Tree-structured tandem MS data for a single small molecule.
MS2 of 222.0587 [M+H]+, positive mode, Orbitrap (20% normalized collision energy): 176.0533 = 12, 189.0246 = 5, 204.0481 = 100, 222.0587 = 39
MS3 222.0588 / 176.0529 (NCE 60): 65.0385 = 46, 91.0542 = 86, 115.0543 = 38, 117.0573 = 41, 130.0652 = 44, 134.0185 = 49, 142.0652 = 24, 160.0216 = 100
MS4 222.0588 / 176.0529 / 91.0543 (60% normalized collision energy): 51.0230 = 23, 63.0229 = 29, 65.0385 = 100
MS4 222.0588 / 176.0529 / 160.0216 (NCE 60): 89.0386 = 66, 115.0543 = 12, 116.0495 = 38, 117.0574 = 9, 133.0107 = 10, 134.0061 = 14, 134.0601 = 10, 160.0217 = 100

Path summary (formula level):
C11H12NO2S+, minus CH2O2 gives C10H10NS+, minus CH4 gives C9H6NS+
{"formula": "C11H11NO2S", "name": "3-(2,5-dimethyl-1H-pyrrol-1-yl)thiophene-2-carboxylic acid", "smiles": "Cc1ccc(C)n1-c1ccsc1C(=O)O"}
